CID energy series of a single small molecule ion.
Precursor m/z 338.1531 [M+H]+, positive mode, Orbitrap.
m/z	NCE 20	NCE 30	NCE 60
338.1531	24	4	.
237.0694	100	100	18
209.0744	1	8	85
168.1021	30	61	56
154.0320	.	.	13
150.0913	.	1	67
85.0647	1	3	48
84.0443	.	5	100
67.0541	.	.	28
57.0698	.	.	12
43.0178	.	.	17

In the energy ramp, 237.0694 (C11H13N2O2S+) starts as the base peak and 84.0443 (C4H6NO+) ends as it.
FORMULA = C16H23N3O3S
SMILES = S1CC(CC(=O)NCC2CCCO2)n2c1nc(C(C)C)cc2=O
